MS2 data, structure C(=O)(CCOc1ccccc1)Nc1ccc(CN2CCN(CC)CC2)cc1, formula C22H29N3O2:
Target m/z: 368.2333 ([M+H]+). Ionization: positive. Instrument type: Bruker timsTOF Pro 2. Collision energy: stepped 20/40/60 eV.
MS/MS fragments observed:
77.0388 0.04, 79.0546 0.02, 106.0655 1.00, 107.0497 0.04, 115.1235 0.09, 254.1184 0.89, 368.2349 0.06
